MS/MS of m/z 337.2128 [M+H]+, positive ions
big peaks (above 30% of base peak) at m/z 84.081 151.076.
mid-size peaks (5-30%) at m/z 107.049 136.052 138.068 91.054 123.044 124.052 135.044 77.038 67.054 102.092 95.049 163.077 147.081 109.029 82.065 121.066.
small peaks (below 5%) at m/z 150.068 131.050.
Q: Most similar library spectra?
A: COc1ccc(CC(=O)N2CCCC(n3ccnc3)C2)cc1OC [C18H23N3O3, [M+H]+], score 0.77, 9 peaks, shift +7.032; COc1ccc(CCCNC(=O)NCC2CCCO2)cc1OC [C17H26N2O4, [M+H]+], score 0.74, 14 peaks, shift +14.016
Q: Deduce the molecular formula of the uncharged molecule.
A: C18H28N2O4
Q: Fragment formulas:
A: 138.068 C8H10O2+, 136.052 C8H8O2+, 107.049 C7H7O+, 91.054 C7H7+, 84.081 C5H10N+
Q: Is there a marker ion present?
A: 84.081 = tetrahydropyridinium (piperidine type), 77.038 = phenyl
Q: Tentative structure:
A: COc1ccc(C(C)(C)CNC(=O)N2CCCC(O)C2)cc1OC
Q: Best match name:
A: N-[2-(3,4-dimethoxyphenyl)-2-methylpropyl]-3-hydroxypiperidine-1-carboxamide
Q: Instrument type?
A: Bruker timsTOF Pro 2
Q: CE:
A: 60 eV
Q: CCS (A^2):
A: 174.6
